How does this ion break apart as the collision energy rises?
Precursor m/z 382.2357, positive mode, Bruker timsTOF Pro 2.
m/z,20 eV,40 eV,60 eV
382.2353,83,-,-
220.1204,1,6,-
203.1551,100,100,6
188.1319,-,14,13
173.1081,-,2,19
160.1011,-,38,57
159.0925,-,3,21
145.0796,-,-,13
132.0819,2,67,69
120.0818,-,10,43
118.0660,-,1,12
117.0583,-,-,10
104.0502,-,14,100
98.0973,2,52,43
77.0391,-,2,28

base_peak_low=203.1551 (C13H19N2+); base_peak_high=104.0502 (C7H6N+)
- Which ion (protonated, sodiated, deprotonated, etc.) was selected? [M+H]+
- Main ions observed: 203.1551 C13H19N2+, 188.1319 C12H16N2+, 173.1081 C11H13N2+, 160.1011 C10H12N2+, 159.0925 C10H11N2+, 132.0819 C9H10N+, 120.0818 C8H10N+, 118.0660 C8H8N+
- Best-fit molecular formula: C20H27N7O
- Identify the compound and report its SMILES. N1(c2ccccc2)CCN(CC(C)Nc2cc(COC)nc3ncnn23)CC1
- Title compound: 5-(methoxymethyl)-N-[1-(4-phenylpiperazin-1-yl)propan-2-yl]-[1,2,4]triazolo[1,5-a]pyrimidin-7-amine
